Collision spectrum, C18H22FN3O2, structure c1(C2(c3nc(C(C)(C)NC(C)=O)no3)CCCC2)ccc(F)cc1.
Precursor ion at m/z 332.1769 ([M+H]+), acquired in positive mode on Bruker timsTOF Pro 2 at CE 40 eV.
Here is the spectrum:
+++, above 30% of base peak: 109.046	163.093 | ++, 5-30%: 273.140
CCS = 176.2
